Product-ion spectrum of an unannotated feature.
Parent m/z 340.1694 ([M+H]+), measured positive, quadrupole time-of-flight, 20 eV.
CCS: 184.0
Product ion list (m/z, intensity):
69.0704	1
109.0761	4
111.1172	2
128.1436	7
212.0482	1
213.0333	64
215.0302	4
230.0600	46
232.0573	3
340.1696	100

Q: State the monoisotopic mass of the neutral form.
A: 339.1617
Q: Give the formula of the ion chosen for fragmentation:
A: C16H26N3O3S+
Q: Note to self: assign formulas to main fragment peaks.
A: 128.1436 C8H18N+; 109.0761 C6H9N2+
Q: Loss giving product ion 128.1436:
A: C8H8N2O3S
Q: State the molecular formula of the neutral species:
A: C16H25N3O3S
Q: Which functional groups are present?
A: amide, imidazole, long alkyl chain
Q: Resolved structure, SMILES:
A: C(C(=O)NC1CCCCCCC1)S(=O)(=O)c1nccn1C1CC1
Q: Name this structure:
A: N-cyclooctyl-2-[(1-cyclopropyl-1H-imidazol-2-yl)sulfonyl]acetamide
